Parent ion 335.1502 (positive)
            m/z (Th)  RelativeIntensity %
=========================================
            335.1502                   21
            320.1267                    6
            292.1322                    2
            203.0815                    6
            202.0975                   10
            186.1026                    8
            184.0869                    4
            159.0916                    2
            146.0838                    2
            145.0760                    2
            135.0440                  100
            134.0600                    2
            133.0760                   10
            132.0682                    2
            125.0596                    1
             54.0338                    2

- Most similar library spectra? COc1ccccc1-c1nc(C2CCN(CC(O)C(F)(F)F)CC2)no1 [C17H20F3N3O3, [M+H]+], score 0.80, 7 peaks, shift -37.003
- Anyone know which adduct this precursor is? [M+H]+
- Monoisotopic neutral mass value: 334.1430
- Formula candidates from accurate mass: C19H18N4O2 (-0.2 ppm), C15H23FO7 (+0.4 ppm), C10H20FN8O2P (-0.5 ppm), C9H16F2N10O2 (+1.0 ppm); 28 CHNOPSFCl formulas within 5 ppm
- Predicted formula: C19H18N4O2
- Elucidated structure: COc1ccc(-c2nc(CCn3c(C)nc4ccccc43)no2)cc1
- MS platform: Orbitrap ID-X
- CE: NCE 45%
